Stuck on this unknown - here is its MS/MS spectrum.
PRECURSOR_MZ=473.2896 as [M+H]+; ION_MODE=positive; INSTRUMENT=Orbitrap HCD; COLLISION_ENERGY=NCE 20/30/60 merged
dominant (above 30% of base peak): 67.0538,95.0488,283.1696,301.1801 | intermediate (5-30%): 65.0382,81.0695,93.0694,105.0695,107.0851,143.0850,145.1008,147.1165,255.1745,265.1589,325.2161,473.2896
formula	C28H40O6
smiles	CC1=C(CO)C(=O)OC(C(C)C2CCC3C4CC5OC56C(O)CCC(=O)C6(C)C4CCC23C)C1
name	Dihydrowithaferin A
